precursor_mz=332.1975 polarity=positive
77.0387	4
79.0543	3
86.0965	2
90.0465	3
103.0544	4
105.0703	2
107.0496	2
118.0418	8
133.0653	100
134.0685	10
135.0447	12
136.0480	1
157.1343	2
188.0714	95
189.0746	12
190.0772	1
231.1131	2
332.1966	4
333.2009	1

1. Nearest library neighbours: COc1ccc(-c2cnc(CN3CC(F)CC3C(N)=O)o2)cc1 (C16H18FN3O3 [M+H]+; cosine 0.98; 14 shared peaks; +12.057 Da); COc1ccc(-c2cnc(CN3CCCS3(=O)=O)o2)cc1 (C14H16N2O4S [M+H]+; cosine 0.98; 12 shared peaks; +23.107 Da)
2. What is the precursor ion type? [M+H]+
3. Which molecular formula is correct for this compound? C18H25N3O3
4. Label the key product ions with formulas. 188.0714 C11H10NO2+; 79.0543 C6H7+; 77.0387 C6H5+
5. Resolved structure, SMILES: CCN(CC)C(=O)CN(C)Cc1ncc(-c2ccc(OC)cc2)o1
6. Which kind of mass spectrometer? Bruker timsTOF Pro 2
7. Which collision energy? stepped 20/40/60 eV
8. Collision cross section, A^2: 185.8
